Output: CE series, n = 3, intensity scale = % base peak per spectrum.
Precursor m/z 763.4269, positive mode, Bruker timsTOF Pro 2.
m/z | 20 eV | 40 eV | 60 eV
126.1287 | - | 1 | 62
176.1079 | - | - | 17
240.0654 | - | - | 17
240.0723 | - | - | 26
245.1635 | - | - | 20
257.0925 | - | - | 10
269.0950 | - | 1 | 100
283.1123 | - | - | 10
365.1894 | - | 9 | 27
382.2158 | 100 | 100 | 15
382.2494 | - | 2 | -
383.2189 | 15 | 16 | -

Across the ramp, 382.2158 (C19H32N3O3S+) is the base peak at the low end and 269.0950 (C12H17N2O3S+) at the high end.
{"adduct": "[2M+H]+", "formula": "C19H31N3O3S", "smiles": "NCC(NS(=O)(=O)c1ccc(C(=O)N(CC)CC)cc1)C1CCCCC1"}
